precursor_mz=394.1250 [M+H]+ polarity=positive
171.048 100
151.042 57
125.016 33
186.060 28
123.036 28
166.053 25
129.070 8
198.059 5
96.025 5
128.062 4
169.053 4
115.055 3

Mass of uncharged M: 393.1168
Candidate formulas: C17H19N3O8 (+1.3 ppm), C18H18ClF2N5O (+2.4 ppm), C11H24ClN3O10 (+6.9 ppm); 142 CHNOPSFCl formulas within 10 ppm
Empirical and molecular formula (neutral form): C18H18ClF2N5O
Parent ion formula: C18H19ClF2N5O+
Fragment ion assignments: 198.059 C7H6F2N5+; 171.048 C6H5F2N4+; 151.042 C6H4FN4+
Annotated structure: FC(F)c1nnc2ccc(NCC3(c4ccc(Cl)cc4)CCOCC3)nn12
MS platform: Bruker timsTOF Pro 2
CE: 60 eV
CCS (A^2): 187.2
